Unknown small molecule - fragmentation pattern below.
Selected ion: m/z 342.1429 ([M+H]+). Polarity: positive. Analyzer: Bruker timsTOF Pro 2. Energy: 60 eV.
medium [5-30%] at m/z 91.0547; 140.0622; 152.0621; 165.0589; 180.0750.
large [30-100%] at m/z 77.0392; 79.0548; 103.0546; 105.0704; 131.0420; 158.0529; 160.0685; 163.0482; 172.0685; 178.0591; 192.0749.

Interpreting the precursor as [M+H]+ gives M = 342.1429 - 1.0073, i.e. 341.1356 Da.
formula_candidates=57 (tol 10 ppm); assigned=C16H18F3N3O2; error=+1.5 ppm; rdbe=8
Peak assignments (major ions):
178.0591 C6H7F3N3+, loss of C10H12O2
172.0685 C7H8F2N3+, loss of C9H11FO2
163.0482 C6H6F3N2+, loss of C10H13NO2
158.0529 C6H6F2N3+, loss of C10H13FO2
105.0704 C8H9+, loss of C8H10F3N3O2
103.0546 C8H7+, loss of C8H12F3N3O2
79.0548 C6H7+, loss of C10H12F3N3O2
Annotated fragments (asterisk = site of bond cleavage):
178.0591 *Nc1c(C(F)(F)F)c(C)nn1C
163.0482 *c1c(C(F)(F)F)c(C)nn1C
105.0704 *c1cc(C)cc(C)c1
103.0546 *c1cc(C)cc(C)c1
Taken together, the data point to Cc1cc(C)cc(OCC(=O)Nc2c(C(F)(F)F)c(C)nn2C)c1 (C16H18F3N3O2).
